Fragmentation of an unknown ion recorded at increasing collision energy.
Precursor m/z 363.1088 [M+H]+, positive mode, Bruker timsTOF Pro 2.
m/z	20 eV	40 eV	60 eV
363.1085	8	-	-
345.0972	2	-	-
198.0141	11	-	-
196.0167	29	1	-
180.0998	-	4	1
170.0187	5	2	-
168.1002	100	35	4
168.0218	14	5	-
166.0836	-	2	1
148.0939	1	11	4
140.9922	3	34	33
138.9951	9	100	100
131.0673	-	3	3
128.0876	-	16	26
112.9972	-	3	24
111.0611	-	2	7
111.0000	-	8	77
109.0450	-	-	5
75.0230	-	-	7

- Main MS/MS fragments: 196.0167 C9H7ClNO2+; 168.1002 C7H13F3N+; 148.0939 C7H12F2N+; 128.0876 C7H11FN+
- what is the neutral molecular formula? C16H18ClF3N2O2
- Which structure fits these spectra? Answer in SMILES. FC(F)(F)C1CCN(C(=O)CNC(=O)c2cccc(Cl)c2)C1(C)C
- Name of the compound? 3-chloro-N-{2-[2,2-dimethyl-3-(trifluoromethyl)pyrrolidin-1-yl]-2-oxoethyl}benzamide
